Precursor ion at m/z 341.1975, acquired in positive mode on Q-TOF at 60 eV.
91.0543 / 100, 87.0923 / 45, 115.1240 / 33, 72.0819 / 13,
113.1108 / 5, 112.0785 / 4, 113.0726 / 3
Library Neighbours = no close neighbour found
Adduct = [M+H]+
Formula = C19H24N4O2
Fragments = 115.1240 C6H15N2+, 91.0543 C7H7+, 87.0923 C4H11N2+
Diagnostic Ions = 91.0543 = benzyl/tropylium
Smiles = CN1CCCN(C(=O)Nc2ccnc(OCc3ccccc3)c2)CC1
